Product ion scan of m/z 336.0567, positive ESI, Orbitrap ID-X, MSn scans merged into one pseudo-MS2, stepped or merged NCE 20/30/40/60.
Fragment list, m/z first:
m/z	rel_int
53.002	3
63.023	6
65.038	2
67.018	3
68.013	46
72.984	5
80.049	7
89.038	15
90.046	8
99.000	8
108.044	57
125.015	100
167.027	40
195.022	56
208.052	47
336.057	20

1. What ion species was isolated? [M+H]+
2. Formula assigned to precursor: C15H15ClN3O2S+
3. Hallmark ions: 125.015 = chlorobenzyl
4. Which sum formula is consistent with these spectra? C15H14ClN3O2S
5. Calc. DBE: 10
6. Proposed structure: C(NC(=O)CC1CSc2nccc(=O)n21)c1ccccc1Cl
